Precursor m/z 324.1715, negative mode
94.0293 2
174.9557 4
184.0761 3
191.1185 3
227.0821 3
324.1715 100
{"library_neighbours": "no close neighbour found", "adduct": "[M-H]-", "neutral_mass": "325.1790", "candidate_formulas": "C19H23N3O2 (-0.8 ppm), C10H25FN7O2P (-1.1 ppm), C16H27ClF3N (+1.1 ppm), C12H23N9S (-2.9 ppm), C14H26F3N3S (-3.6 ppm); 13 CHNOPSFCl formulas within 5 ppm", "formula": "C19H23N3O2", "fragments": "227.0821 C13H11N2O2-, 191.1185 C11H15N2O-", "smiles": "O=C(NCc1ccccc1)c1ccc(=O)n(CCN2CCCC2)c1", "name": "N-BENZYL-6-OXO-1-[2-(PYRROLIDIN-1-YL)ETHYL]-1,6-DIHYDROPYRIDINE-3-CARBOXAMIDE", "instrument": "Orbitrap ID-X", "collision_energy": "NCE 20%"}
